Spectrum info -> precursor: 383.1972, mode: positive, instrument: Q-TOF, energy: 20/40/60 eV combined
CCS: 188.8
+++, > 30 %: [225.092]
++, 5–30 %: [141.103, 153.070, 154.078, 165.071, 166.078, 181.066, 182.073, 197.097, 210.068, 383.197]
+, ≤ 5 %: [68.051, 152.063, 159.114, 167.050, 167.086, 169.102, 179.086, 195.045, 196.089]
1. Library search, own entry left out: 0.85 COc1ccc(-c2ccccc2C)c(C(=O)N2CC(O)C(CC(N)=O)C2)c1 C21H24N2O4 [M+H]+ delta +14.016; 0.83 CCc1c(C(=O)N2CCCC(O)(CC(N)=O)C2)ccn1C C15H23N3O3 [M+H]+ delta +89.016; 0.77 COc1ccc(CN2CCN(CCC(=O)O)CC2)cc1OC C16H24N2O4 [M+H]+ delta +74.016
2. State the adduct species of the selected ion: [M+H]+
3. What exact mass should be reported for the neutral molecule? 382.1893
4. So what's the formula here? C22H26N2O4
5. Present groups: amide; alcohol; methoxy; benzene ring; pyrrolidine
6. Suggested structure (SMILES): CNC(=O)CC1CN(C(=O)c2cc(OC)ccc2-c2ccccc2C)CC1O
